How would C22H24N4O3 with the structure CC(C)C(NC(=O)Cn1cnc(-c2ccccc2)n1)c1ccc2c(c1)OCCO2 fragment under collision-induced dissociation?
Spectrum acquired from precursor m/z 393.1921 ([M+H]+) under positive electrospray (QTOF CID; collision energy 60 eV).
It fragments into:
+ (≤ 5 %): 137.060; 191.107; 105.034; 93.071; 103.055; 131.050. ++ (5–30 %): 146.072; 163.076; 136.052; 123.045; 121.065; 104.050; 91.055; 77.039. +++ (> 30 %): 149.060.
